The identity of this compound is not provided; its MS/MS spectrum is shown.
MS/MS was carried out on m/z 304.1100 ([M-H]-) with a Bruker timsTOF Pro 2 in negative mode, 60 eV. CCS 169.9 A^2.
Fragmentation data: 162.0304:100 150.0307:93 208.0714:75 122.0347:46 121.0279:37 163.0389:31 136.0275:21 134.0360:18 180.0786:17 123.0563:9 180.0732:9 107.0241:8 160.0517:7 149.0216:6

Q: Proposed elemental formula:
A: C15H16FN3O3
Q: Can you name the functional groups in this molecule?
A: lactam; alcohol; urea; benzene ring; aryl fluoride
Q: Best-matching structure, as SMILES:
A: C1C2=C(C(=O)N1CCCO)C(c1ccc(F)cc1)NC(=O)N2
